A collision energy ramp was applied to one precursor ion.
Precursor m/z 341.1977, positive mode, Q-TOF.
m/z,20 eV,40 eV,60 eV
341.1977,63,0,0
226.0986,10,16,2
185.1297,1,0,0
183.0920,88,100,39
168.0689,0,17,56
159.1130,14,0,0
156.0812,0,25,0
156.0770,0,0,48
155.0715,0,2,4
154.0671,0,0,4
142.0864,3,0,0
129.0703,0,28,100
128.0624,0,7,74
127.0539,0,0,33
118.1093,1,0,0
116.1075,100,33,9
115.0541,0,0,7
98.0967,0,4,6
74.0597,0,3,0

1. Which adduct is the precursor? [M+H]+
2. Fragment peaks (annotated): 226.0986 C13H12N3O+, 183.0920 C12H11N2+, 168.0689 C11H8N2+, 159.1130 C7H15N2O2+, 116.1075 C6H14NO+
3. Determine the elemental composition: C19H24N4O2
4. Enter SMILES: CC(NC(=O)N1CCOC(C)C1C)c1ccc(-c2cncnc2)cc1
